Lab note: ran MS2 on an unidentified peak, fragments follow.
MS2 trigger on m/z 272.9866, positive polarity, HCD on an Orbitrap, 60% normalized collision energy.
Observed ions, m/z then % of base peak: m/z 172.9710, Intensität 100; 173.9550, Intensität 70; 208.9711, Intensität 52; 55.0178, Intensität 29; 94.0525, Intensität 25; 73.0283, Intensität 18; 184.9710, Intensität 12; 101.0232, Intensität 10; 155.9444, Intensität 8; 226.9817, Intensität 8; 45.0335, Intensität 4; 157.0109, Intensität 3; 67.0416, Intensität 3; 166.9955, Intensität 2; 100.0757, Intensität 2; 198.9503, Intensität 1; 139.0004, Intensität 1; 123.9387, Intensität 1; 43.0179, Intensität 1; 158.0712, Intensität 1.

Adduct [M+H]+ -> M = 272.9866 - 1.0073 = 271.9793 Da
Elemental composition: C9H9BrN2O3, -1.2 ppm, RDBE 6.
Observed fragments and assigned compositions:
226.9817 C8H8BrN2O+, loss of formic acid (or H2O + CO) (CH2O2)
208.9711 C8H6BrN2+, loss of CH4O3
184.9710 C6H6BrN2+, loss of C3H4O3
172.9710 C5H6BrN2+, loss of C4H4O3
155.9444 C5H3BrN+, loss of C4H7NO3
101.0232 C4H5O3+, loss of C5H5BrN2
94.0525 C5H6N2+, loss of C4H4BrO3
73.0283 C3H5O2+, loss of C6H5BrN2O
55.0178 C3H3O+, loss of C6H7BrN2O2
Our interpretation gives Bikinin (C9H9BrN2O3): O=C(O)CCC(=O)Nc1ccc(Br)cn1
